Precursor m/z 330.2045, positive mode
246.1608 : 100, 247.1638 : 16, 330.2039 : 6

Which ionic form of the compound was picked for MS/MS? [M+H]+. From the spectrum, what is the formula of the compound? C16H23N7O. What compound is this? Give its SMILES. Cn1nnnc1CN1CC2CCCC2(c2nc(CC3CC3)no2)C1. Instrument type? Bruker timsTOF Pro 2. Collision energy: 20 eV. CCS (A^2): 176.4.
